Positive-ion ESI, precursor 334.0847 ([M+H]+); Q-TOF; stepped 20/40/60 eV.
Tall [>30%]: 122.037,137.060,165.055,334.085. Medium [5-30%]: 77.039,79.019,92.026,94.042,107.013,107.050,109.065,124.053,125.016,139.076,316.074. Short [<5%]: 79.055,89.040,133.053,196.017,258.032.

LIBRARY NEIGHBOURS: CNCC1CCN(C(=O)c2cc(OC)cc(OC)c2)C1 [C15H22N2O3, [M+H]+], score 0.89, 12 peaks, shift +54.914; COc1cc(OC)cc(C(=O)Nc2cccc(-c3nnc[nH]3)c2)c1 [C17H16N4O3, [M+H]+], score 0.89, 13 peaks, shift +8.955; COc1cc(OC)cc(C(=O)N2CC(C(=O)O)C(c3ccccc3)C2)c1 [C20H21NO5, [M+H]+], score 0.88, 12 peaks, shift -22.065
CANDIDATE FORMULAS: C9H16N7O3PS (+0.4 ppm), C8H18ClFN5O4P (+1.6 ppm), C17H16ClNO4 (+1.9 ppm), C15H18ClF2NOS (+2.6 ppm), C17H17Cl2N3 (-7.6 ppm); 78 CHNOPSFCl formulas within 10 ppm
FORMULA: C17H16ClNO4
RDBE: 10
SMILES: COc1cc(OC)cc(C(=O)Nc2cc(Cl)cc3c2OCC3)c1
NAME: N-(5-chloro-2,3-dihydro-1-benzofuran-7-yl)-3,5-dimethoxybenzamide
